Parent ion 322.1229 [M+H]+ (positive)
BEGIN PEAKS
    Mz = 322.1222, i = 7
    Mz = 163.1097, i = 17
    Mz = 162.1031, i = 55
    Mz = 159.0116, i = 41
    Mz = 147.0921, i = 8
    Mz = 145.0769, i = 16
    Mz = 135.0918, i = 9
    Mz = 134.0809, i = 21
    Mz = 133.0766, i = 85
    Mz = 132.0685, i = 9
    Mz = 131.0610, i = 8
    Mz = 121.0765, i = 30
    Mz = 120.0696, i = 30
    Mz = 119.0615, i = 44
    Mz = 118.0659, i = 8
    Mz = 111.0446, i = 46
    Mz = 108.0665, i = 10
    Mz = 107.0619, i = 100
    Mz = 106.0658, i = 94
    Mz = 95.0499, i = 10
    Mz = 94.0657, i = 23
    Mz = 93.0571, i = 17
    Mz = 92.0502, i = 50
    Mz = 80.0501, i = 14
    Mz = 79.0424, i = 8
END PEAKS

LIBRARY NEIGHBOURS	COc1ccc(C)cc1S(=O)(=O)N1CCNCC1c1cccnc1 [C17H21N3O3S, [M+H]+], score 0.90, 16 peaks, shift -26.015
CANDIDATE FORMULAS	C13H24NO4PS (-2.3 ppm), C15H19N3O3S (+2.8 ppm), C13H21FNO5P (+4.6 ppm), C15H16FN3O4 (+9.8 ppm), C14H18F3NO4 (-9.9 ppm); 53 CHNOPSFCl formulas within 10 ppm
FORMULA	C15H19N3O3S
PRECURSOR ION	C15H20N3O3S+
GROUPS	secondary amine, sulfonamide, pyridine, piperazine, furan
SMILES	Cc1cc(S(=O)(=O)N2CCNCC2c2cccnc2)c(C)o1
INSTRUMENT	Bruker timsTOF Pro 2
COLLISION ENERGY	40 eV
CCS	174.8
